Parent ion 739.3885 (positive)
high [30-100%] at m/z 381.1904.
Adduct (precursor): [2M+Na]+. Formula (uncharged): C19H26N4O3. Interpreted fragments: 381.1904 C19H26N4NaO3+. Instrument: Bruker timsTOF Pro 2. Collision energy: 60 eV. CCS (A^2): 264.0.
